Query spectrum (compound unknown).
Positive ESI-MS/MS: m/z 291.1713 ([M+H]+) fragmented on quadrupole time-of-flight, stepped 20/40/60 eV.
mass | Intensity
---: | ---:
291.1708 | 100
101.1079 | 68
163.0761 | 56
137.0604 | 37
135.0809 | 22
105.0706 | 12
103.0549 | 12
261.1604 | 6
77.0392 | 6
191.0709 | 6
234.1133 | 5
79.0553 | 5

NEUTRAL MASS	290.1630
PRECURSOR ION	C16H23N2O3+
FRAGMENTS	261.1604 C15H21N2O2+, 163.0761 C10H11O2+, 137.0604 C8H9O2+, 135.0809 C9H11O+, 105.0706 C8H9+, 103.0549 C8H7+, 101.1079 C5H13N2+, 77.0392 C6H5+
NEUTRAL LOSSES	CH2O (formaldehyde) to 261.1604
DIAGNOSTIC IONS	77.0392 = phenyl
FORMULA	C16H22N2O3
RDBE	7
GROUPS	amide; methoxy; secondary amine; benzene ring; piperazine
SMILES	COc1ccc2c(c1)OCC(C(=O)N1CCNCC1C)C2
NAME	1-(7-methoxy-3,4-dihydro-2H-1-benzopyran-3-carbonyl)-2-methylpiperazine
